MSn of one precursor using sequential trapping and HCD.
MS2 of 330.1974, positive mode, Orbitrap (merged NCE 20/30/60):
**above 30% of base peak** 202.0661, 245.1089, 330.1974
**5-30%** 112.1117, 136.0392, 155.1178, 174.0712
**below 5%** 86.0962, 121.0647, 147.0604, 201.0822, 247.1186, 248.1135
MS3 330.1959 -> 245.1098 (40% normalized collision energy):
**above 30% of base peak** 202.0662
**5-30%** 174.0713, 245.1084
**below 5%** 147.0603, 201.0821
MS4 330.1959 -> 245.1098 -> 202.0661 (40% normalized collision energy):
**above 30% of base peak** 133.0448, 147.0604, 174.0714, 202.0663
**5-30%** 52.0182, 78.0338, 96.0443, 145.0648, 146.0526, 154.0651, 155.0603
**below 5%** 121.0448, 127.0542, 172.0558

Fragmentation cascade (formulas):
C19H25FN3O+ -(C5H11N)-> C14H14FN2O+ -(C2H5N)-> C12H9FNO+
{"adduct": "[M+H]+", "formula": "C19H24FN3O", "smiles": "Cn1cc(-c2ccc(F)cc2)cc1C(=O)NCCN1CCCCC1", "name": "4-(4-FLUOROPHENYL)-1-METHYL-N-[2-(PIPERIDIN-1-YL)ETHYL]-1H-PYRROLE-2-CARBOXAMIDE"}
